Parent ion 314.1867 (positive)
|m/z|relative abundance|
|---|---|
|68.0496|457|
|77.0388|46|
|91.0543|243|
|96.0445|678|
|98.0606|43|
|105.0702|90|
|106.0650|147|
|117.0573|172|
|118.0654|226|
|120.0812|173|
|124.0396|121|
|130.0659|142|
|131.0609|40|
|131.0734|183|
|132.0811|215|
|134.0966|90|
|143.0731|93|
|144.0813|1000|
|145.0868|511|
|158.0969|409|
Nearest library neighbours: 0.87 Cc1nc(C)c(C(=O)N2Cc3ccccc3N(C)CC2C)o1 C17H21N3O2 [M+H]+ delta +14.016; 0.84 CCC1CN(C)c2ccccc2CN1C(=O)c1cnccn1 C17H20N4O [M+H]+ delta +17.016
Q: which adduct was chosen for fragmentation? [M+H]+
Elemental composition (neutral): C18H23N3O2
Calculated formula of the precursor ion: C18H24N3O2+
Key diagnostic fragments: 91.0543 = benzyl/tropylium
Anyone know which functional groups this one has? amide; aniline nitrogen; benzene ring
Structure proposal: Cc1nc(C)c(C(=O)N2Cc3ccccc3N(C)CC2CC)o1
What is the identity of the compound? 4-(2,4-dimethyl-1,3-oxazole-5-carbonyl)-3-ethyl-1-methyl-2,3,4,5-tetrahydro-1H-1,4-benzodiazepine
Which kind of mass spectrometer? Bruker timsTOF Pro 2
Collision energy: 60 eV
Collision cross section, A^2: 173.0
